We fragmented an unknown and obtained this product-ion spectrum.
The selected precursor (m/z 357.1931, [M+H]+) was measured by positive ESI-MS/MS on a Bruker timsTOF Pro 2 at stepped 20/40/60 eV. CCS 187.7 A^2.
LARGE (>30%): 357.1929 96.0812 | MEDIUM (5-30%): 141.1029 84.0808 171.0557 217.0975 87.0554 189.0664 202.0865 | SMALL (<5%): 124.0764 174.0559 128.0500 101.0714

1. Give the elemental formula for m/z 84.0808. C5H10N+
2. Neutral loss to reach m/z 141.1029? C12H12N2O2
3. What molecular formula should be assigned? C19H24N4O3
4. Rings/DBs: 10
5. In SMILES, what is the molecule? c1nc2ccccc2c(NC2CCN(CC(N)=O)CC2)c1C(=O)OCC
